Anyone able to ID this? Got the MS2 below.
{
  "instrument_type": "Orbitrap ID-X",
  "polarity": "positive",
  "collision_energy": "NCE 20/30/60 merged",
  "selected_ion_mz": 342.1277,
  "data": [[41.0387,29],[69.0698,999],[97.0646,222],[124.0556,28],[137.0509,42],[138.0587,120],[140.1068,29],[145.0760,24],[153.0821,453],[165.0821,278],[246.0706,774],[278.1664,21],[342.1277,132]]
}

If [M+H]+ is correct, the neutral compound is 342.1277 - 1.0073 = 341.1204 Da.
At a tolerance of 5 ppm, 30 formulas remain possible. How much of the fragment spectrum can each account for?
C15H20FN3O3S -1.5 ppm, 100%
C18H19N3O2S +1.8 ppm, 99%
C13H14F3N7O -2.3 ppm, 99%
Of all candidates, C15H20FN3O3S explains the product ions best (-1.5 ppm, RDBE 7).
Observed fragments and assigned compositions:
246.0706 C9H13FN3O2S+, loss of C6H8O
165.0821 C9H10FN2+, loss of C6H11NO3S
153.0821 C8H10FN2+, loss of C7H11NO3S
97.0646 C6H9O+, loss of C9H12FN3O2S
69.0698 C5H9+, loss of C10H12FN3O3S
All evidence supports C15H20FN3O3S with the connectivity CN1c2ccc(F)cc2N(CCNC(=O)C2CCCC2)S1(=O)=O.
